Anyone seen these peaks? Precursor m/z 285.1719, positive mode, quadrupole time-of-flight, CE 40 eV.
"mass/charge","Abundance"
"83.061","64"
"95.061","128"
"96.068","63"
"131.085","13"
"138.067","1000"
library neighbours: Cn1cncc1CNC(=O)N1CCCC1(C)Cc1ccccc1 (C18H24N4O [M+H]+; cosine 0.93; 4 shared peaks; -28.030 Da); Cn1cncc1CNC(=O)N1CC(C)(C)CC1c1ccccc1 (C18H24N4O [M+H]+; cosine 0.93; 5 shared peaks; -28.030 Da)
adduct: [M+H]+
formula: C16H20N4O
smiles: Cn1cncc1CNC(=O)N1CCC(c2ccccc2)C1
